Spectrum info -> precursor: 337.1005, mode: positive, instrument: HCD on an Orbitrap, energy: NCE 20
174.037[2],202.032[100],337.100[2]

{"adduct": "[M+H]+", "candidate_formulas": "C19H16N2O2S (-0.1 ppm), C8H16ClF3N6O3 (+2.3 ppm), C10H16F4N2O6 (-3.6 ppm), C14H16F4N2OS (+3.8 ppm); 45 CHNOPSFCl formulas within 5 ppm", "formula": "C19H16N2O2S", "smiles": "CC(=O)c1ccc(NC(=O)CSc2nccc3ccccc23)cc1"}
